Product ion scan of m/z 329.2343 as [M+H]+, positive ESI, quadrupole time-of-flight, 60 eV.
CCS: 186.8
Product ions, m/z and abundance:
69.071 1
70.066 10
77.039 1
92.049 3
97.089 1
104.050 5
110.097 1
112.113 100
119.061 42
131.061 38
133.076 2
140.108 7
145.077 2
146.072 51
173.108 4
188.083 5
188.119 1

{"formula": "C19H28N4O", "groups": "amide, tertiary amine, benzene ring, piperidine, imidazole", "smiles": "CC1CCN(CC(=O)NCc2nc3ccccc3n2C(C)C)CC1"}
